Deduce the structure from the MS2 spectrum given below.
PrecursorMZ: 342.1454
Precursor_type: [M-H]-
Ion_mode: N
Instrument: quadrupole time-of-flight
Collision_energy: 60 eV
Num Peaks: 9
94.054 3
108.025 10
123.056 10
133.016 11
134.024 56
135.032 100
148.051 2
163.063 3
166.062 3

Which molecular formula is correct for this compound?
C18H21N3O4
Output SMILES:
CCOc1ccc2c(c1)C(NC(=O)c1cnc(CC)[nH]c1=O)CCO2
